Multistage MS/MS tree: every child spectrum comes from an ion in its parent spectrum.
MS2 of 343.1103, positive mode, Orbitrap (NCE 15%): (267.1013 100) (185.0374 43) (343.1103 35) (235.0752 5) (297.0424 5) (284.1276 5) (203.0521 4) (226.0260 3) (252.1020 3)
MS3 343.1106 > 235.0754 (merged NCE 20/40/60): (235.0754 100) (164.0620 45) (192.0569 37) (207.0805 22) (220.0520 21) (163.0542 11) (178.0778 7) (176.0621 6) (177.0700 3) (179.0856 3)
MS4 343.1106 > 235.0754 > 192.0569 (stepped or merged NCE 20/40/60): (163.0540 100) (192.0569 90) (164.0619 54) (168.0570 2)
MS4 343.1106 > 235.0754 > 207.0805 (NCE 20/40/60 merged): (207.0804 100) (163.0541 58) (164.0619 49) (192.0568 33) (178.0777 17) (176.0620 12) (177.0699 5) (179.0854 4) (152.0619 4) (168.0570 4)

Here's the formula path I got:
C18H19N2O3S+ -(C2H8N2OS)-> C16H11O2+ -(C2H3O)-> C14H8O+
C18H19N2O3S+ -(C2H8N2OS)-> C16H11O2+ -(CO)-> C15H11O+
- Identify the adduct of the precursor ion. [M+H]+
- Assigned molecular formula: C18H18N2O3S
- Tentative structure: COC(=O)C1=C(C)NC(=S)NC1c1ccc(OC)c2ccccc12
